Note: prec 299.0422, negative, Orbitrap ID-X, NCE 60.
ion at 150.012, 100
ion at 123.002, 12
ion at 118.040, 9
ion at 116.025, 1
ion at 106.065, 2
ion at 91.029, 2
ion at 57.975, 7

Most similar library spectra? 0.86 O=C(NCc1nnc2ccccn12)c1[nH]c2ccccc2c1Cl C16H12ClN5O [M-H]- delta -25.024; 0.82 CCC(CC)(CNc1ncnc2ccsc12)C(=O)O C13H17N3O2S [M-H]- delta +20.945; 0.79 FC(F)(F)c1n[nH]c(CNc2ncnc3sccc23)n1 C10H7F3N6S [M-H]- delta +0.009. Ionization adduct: [M-H]-. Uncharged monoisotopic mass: 300.0503. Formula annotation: C14H12N4S2. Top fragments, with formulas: 150.012 C6H4N3S-; 57.975 CNS-. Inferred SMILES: Cc1ccc(NC(=S)Nc2ccc3nsnc3c2)cc1.
